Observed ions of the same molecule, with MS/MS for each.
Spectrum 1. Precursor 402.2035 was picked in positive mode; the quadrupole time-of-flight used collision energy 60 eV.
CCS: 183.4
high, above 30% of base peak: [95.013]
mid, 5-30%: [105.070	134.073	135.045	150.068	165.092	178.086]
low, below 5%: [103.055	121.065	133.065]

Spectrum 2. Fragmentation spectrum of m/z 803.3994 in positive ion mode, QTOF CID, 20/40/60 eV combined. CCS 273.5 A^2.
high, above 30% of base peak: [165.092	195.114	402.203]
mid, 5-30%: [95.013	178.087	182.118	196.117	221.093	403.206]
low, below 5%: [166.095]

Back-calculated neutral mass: 401.1962 from 402.2035 as [M+H]+, 401.1961 from 803.3994 as [2M+H]+.
FORMULA	C21H27N3O5
FRAGMENTS	from the [2M+H]+ precursor, 402.203 C21H28N3O5+; 195.114 C10H15N2O2+; 182.118 C10H16NO2+; 178.087 C10H12NO2+; 165.092 C10H13O2+
SMILES	COc1ccc(CCNC(=O)NC2CCN(C(=O)c3ccoc3)CC2)cc1OC
NAME	3-[2-(3,4-dimethoxyphenyl)ethyl]-1-[1-(furan-3-carbonyl)piperidin-4-yl]urea
